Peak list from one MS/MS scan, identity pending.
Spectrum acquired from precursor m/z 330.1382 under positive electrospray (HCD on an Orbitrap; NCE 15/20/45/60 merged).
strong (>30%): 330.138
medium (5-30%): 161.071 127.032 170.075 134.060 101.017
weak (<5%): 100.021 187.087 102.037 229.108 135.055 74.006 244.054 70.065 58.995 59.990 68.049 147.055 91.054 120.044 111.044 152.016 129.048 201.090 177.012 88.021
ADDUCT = [M+H]+
FORMULA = C16H19N5OS
SMILES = CC(C)c1nsc(N2CCN(c3nc4ccccc4o3)CC2)n1
